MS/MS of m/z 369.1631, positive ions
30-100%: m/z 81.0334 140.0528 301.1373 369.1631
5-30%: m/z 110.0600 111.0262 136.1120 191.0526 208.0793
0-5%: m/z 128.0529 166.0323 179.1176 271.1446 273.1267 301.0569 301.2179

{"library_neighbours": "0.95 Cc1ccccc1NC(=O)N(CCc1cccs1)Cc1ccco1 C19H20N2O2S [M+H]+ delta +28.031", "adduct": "[M+H]+", "neutral_mass": "368.1558", "candidate_formulas": "C21H24N2O2S (-0.1 ppm), C21H21F5 (-1.4 ppm), C13H28N4O4S2 (+1.7 ppm), C14H24N8S2 (-1.9 ppm), C12H24N4O9 (+4.1 ppm); 41 CHNOPSFCl formulas within 5 ppm", "formula": "C21H24N2O2S", "fragments": "301.1373 C17H21N2OS+, 208.0793 C11H14NOS+, 140.0528 C7H10NS+, 110.0600 C6H8NO+, 81.0334 C5H5O+", "smiles": "O=C(NCCCc1ccccc1)N(CCc1cccs1)Cc1ccco1", "instrument": "Orbitrap ID-X", "collision_energy": "NCE 15%"}
